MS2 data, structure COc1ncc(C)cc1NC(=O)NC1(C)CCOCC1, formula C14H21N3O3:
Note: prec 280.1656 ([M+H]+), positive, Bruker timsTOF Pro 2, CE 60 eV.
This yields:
strong (>30%): 95.0615 96.0691 124.0642 150.0432
medium (5-30%): 78.0350 81.0460 94.0534 105.0456
Ion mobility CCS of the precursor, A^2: 175.4
